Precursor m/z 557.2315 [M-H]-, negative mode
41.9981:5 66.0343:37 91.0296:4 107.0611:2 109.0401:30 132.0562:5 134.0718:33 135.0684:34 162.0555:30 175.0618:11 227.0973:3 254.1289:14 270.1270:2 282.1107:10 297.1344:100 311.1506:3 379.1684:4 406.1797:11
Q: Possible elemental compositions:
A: C30H31FN6O4 (-0.5 ppm), C30H36F6OS (-0.6 ppm), C24H39ClN6O5S (-0.6 ppm), C27H40F2N2O4S2 (-1.8 ppm), C18H34F3N10O5P (-2.8 ppm); 231 CHNOPSFCl formulas within 5 ppm
Q: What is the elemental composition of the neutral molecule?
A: C30H31FN6O4
Q: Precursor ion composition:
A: C30H30FN6O4-
Q: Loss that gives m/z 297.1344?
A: C14H13FN2O2
Q: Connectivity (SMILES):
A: COc1c(C)cc(NC(=O)c2nn(Cc3ccc(F)cc3)c3c2CN(C(=O)c2ccc[nH]2)CC3(C)C(N)=O)cc1C
Q: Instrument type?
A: Orbitrap ID-X
Q: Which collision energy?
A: 60% (normalized)
